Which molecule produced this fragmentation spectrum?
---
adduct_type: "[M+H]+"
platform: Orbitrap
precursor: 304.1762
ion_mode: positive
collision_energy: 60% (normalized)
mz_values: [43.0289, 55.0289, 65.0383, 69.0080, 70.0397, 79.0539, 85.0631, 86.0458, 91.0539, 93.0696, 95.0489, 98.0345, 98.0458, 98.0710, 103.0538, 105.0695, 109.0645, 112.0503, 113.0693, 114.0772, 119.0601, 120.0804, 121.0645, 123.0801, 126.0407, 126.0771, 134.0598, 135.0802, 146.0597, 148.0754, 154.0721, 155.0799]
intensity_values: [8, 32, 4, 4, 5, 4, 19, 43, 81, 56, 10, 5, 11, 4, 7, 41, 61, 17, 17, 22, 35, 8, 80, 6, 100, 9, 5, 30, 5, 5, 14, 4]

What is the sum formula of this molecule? C15H21N5O2. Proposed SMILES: CCn1nnc(NC(=O)COc2cc(C)ccc2C(C)C)n1.
